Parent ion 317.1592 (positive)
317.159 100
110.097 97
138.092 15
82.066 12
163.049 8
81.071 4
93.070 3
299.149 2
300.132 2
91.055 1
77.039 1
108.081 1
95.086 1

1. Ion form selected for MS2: [M+H]+
2. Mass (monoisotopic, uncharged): 316.1511
3. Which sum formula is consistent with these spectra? C14H19F3N4O
4. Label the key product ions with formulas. 163.049 C6H6F3N2+; 138.092 C8H12NO+; 110.097 C7H12N+; 82.066 C5H8N+; 81.071 C6H9+
5. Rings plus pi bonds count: 6
6. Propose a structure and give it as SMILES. Cn1nc(CNC(=O)C23CCCC2NCC3)cc1C(F)(F)F
7. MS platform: Bruker timsTOF Pro 2
8. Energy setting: stepped 20/40/60 eV
9. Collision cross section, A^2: 175.4
